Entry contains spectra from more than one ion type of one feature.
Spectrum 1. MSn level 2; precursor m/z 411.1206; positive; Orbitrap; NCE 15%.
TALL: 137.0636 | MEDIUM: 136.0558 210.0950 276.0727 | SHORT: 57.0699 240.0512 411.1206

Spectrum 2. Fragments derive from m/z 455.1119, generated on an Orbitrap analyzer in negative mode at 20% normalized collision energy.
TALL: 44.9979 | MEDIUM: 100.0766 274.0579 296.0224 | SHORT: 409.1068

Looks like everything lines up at 410.1133 from 411.1206 as [M+H]+, 410.1137 from 455.1119 as [M+HCOO]- neutral.
{"formula": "C19H23FN2O3S2", "fragments": "from the [M+HCOO]- precursor, 409.1068 C19H22FN2O3S2-, 296.0224 C13H11FNO2S2-, 274.0579 C11H16NO3S2-, 100.0766 C5H10NO-", "smiles": "CC(C)(C)C(=O)NCCc1ccc(S(=O)(=O)N2CCc3cc(F)ccc32)s1"}
